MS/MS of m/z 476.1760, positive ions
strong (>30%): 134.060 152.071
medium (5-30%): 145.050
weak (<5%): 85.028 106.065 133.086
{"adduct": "[M+H]+", "candidate_formulas": "C20H29NO12 (-0.5 ppm), C15H30ClN5O10 (+1.3 ppm), C24H30ClN3O3S (-1.9 ppm); 130 CHNOPSFCl formulas within 5 ppm", "formula": "C20H29NO12", "precursor_ion": "C20H30NO12+", "class": "Fatty Acyls / Fatty acyl glycosides", "smiles": "NC(=O)C(OC1OC(COC2OC(CO)C(O)C(O)C2O)C(O)C(O)C1O)c1ccccc1", "instrument": "Orbitrap ID-X", "collision_energy": "20% (normalized)"}
